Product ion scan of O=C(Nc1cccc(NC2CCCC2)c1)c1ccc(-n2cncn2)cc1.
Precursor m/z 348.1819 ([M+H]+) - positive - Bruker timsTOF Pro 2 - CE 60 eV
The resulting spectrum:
172.0510 92 C9H6N3O+
146.0709 4 C8H8N3+
145.0400 82 C8H5N2O+
144.0564 17 C8H6N3+
118.0290 100 C7H4NO+
117.0450 23 C7H5N2+
110.0602 7
93.0339 3
92.0496 16 C6H6N+
90.0339 61 C6H4N+
65.0381 3 C5H5+
63.0229 4
CCS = 198.7
